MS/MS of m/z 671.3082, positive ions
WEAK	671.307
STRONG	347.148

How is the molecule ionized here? [2M+Na]+
MONOISOTOPIC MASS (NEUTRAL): 324.1586
Based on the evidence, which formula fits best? C18H20N4O2
Write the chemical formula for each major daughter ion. 347.148 C18H20N4NaO2+
MS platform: Bruker timsTOF Pro 2
Energy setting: stepped 20/40/60 eV
Collision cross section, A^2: 247.6
